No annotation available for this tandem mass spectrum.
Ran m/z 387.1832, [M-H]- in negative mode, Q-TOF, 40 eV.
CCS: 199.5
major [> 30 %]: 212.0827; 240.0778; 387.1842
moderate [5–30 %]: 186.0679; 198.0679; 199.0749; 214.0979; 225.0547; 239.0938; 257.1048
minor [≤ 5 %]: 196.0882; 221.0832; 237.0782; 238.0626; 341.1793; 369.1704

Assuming [M-H]-, subtracting the adduct gives 387.1832 + 1.0073 = 388.1905 Da for the neutral.
Elemental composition C23H24N4O2 (+1.4 ppm, RDBE 14), picked from 87 formulas within 10 ppm.
Top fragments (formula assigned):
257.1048 C13H13N4O2-, loss of C10H10
240.0778 C13H10N3O2-, loss of C10H13N
239.0938 C13H11N4O-, loss of C10H12O
225.0547 C12H7N3O2-, loss of C11H16N
212.0827 C12H10N3O-, loss of C11H13NO
198.0679 C11H8N3O-, loss of C12H15NO
186.0679 C10H8N3O-, loss of C13H15NO
Result: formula C23H24N4O2, SMILES Cc1nc(-c2ccncc2)[nH]c(=O)c1CCC(=O)NC1Cc2ccccc2C1C
